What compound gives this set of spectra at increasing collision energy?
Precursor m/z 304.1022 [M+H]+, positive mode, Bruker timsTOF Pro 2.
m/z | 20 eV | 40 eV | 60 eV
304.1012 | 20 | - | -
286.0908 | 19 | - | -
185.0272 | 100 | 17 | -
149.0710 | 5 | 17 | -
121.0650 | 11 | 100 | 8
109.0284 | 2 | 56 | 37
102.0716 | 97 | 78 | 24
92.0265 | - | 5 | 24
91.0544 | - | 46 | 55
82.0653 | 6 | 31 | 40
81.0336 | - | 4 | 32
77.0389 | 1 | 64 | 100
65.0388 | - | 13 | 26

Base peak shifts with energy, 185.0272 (C8H9O3S+) first, then 77.0389 (C6H5+) at the top of the ramp.
FRAGMENTS	286.0908 C13H17FNO3S+; 185.0272 C8H9O3S+; 121.0650 C8H9O+; 102.0716 C5H9FN+; 91.0544 C7H7+; 82.0653 C5H8N+; 81.0336 C5H5O+; 77.0389 C6H5+
FORMULA	C13H18FNO4S
SMILES	CCOc1ccc(S(=O)(=O)N2CC(F)CC2CO)cc1
